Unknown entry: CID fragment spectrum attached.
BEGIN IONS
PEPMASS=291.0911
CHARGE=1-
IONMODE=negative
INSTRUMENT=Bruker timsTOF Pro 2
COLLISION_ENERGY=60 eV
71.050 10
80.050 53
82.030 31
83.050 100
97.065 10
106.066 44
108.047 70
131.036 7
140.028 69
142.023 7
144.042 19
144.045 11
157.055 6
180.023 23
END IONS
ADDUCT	[M-H]-
NEUTRAL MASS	292.0979
PRECURSOR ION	C15H16ClN2O2-
FRAGMENTS	140.028 C7H7ClN-; 108.047 C6H6NO-; 80.050 C5H6N-
FORMULA	C15H17ClN2O2
RDBE	8
GROUPS	amide, benzene ring, aryl chloride
SMILES	Cc1ccc(NC(=O)CCc2c(C)noc2C)cc1Cl
